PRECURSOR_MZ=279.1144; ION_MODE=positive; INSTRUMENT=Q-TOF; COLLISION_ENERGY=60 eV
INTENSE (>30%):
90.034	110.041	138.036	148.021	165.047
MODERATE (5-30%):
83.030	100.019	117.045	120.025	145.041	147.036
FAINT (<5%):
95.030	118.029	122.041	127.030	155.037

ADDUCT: [M+H]+
FORMULA: C14H15FN2O3
SMILES: O=c1c2c(F)cccc2ncn1CC1(O)CCCOC1
